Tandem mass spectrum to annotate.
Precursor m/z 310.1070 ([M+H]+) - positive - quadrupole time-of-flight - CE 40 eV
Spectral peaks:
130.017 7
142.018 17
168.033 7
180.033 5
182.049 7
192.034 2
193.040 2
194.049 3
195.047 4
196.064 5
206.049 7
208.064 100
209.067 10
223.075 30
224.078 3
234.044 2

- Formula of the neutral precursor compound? C13H16ClN5O2
- Proposed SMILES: N1(c2ncc(Cl)cn2)CCCC(O)(Cc2nc(C)no2)C1
